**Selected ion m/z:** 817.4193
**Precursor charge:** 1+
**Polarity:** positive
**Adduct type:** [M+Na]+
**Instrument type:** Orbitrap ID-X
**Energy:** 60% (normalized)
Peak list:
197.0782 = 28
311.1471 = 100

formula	C38H66O17
smiles	CCC(C)C(OC(C)=O)C(=O)OC(C(=O)OC(C(=O)OC(C(=O)OC(C(=O)OCC(O)C(O)C(O)C(O)CO)C(C)CC)C(C)CC)C(C)CC)C(C)CC
